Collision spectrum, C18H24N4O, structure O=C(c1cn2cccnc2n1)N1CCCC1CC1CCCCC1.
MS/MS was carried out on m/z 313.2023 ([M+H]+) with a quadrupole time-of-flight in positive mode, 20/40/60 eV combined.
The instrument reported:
mz[146.0353] = 1000
mz[313.2029] = 985
mz[118.0405] = 142
mz[175.0620] = 71
mz[163.0616] = 63
mz[145.0512] = 58
mz[91.0293] = 46
mz[95.0860] = 38
mz[81.0698] = 23
